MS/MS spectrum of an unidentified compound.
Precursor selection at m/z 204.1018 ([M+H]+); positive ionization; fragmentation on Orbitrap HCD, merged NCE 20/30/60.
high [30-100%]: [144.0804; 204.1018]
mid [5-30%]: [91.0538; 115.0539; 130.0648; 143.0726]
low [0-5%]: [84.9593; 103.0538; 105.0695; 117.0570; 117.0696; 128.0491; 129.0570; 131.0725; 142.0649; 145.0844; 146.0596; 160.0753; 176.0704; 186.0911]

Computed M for [M+H]+: 204.1018 - 1.0073 = 203.0945
Considering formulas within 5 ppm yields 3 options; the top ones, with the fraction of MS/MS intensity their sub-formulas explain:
C12H13NO2 -0.5 ppm, 98%
C7H14ClN5 +3.7 ppm, 0%
C5H13N7S -3.9 ppm, 1%
In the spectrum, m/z 144.0804 is attributed to C10H10N+ from C12H13NO2, which C5H13N7S cannot reproduce.
Going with C12H13NO2 here - most fragments fit it, -0.5 ppm off, RDBE 7.
So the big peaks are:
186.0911 C12H12NO+, loss of water (H2O)
144.0804 C10H10N+, loss of acetic acid (C2H4O2)
143.0726 C10H9N+, loss of C2H5O2
130.0648 C9H8N+, loss of C3H6O2
115.0539 C9H7+, loss of C3H7NO2
Verdict: Cc1ccc2c(ccn2CCC(=O)O)c1 (formula C12H13NO2).
